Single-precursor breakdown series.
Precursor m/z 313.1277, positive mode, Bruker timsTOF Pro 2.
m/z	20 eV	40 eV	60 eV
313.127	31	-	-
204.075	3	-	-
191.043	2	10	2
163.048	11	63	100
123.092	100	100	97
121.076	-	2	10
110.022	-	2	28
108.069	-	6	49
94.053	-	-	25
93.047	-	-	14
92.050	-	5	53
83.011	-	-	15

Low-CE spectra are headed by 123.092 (C7H11N2+); high-CE spectra are headed by 163.048 (C6H6F3N2+).
What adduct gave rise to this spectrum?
[M+H]+
Assign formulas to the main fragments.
191.043 C7H6F3N2O+; 163.048 C6H6F3N2+; 123.092 C7H11N2+; 121.076 C7H9N2+; 108.069 C6H8N2+; 92.050 C6H6N+; 83.011 C2H2F3+
Identify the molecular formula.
C14H15F3N4O
Inferred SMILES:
Cc1cccc(N(C)C(=O)Cc2ccn(CC(F)(F)F)n2)n1
